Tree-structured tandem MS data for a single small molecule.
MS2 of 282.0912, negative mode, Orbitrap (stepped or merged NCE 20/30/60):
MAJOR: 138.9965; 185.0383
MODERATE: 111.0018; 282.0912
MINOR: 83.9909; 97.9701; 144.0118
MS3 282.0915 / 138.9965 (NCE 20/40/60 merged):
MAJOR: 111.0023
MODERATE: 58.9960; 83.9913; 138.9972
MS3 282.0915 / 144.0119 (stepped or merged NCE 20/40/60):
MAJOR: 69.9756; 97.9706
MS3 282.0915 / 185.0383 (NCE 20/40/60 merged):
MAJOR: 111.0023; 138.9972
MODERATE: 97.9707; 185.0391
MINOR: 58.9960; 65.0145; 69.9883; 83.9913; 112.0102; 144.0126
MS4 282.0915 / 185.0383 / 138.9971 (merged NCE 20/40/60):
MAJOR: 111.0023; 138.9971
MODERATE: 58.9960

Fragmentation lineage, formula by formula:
C12H16N3O3S-, minus C7H13NO2 gives C5H3N2OS-
C12H16N3O3S-, minus C7H10N2O gives C5H6NO2S-
C12H16N3O3S-, minus C5H7NO gives C7H9N2O2S-, minus C2H6O gives C5H3N2OS-
Which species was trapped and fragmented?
[M-H]-
Identify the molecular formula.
C12H17N3O3S
Structure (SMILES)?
CCOC(=O)c1sc(NC(=O)NCC2CC2)nc1C
